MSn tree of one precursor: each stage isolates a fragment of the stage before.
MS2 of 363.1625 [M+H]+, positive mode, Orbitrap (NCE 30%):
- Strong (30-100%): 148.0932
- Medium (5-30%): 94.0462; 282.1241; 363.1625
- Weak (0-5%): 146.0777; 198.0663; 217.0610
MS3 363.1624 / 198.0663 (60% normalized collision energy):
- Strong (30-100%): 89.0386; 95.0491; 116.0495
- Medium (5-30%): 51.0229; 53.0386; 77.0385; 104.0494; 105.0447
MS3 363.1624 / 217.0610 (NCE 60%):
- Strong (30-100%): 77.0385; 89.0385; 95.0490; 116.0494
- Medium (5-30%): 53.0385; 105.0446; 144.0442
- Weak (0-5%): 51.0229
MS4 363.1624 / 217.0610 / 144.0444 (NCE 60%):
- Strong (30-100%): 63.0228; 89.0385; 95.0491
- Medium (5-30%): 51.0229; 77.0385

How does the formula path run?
C18H21F2N4O2+, minus C7H13F2NO gives C11H8N3O+
What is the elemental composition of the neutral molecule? C18H20F2N4O2
Identify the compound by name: N-[1-(2,2-difluoroethyl)piperidin-4-yl]-5-phenoxypyrazine-2-carboxamide
Please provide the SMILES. O=C(NC1CCN(CC(F)F)CC1)c1cnc(Oc2ccccc2)cn1
